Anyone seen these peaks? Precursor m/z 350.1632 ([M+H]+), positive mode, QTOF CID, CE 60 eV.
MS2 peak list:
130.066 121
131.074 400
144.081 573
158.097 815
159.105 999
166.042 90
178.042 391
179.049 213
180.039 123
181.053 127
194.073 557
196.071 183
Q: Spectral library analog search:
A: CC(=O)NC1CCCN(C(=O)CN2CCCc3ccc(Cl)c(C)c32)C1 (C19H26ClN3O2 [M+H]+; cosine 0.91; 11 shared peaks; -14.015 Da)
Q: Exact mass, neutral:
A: 349.1557
Q: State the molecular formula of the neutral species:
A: C18H24ClN3O2
Q: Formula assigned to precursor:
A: C18H25ClN3O2+
Q: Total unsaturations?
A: 8
Q: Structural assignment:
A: Cc1c(Cl)ccc2c1N(CC(=O)NCC(=O)N1CCCC1)CCC2
